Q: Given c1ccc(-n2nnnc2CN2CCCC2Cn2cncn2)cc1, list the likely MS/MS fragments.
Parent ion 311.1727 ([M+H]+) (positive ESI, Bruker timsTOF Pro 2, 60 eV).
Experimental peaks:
|peak_mz|RA|
|---|---|
|67.055|2|
|68.050|4|
|69.070|5|
|77.039|15|
|79.054|3|
|80.050|6|
|81.058|8|
|94.066|7|
|96.081|100|
|104.049|7|
|131.061|7|
